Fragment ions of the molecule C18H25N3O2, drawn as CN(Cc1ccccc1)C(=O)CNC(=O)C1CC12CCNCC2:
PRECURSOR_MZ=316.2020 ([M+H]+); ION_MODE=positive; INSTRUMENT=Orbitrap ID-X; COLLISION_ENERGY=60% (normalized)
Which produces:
91.0545=1000[C7H7+] 81.0700=331[C6H9+] 109.0651=171[C7H9O+] 79.0544=94[C6H7+] 112.0760=85[C6H10NO+] 56.0496=69[C3H6N+] 120.0812=62[C8H10N+] 110.0967=59[C7H12N+] 42.0340=52[C2H4N+] 138.0919=51[C8H12NO+] 93.0701=40[C7H9+] 44.0496=40[C2H6N+]
